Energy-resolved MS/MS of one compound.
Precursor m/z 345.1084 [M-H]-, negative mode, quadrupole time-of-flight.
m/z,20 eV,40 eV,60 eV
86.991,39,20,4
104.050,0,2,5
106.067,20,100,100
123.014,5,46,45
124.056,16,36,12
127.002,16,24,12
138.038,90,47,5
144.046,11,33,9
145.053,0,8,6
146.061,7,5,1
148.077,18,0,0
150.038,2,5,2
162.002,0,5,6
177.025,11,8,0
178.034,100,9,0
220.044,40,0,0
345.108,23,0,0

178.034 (C9H8NOS-) rules the low-energy spectrum, and 106.067 (C7H8N-) rules the high-energy one.
{"fragments": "220.044 C11H10NO2S-; 178.034 C9H8NOS-; 177.025 C9H7NOS-; 148.077 C9H10NO-; 144.046 C9H6NO-; 138.038 C7H8NS-; 124.056 C7H7FN-; 106.067 C7H8N-", "formula": "C18H19FN2O2S", "smiles": "N(C)(C(=O)CSCC(=O)Nc1ccc(C)cc1)c1ccccc1F"}
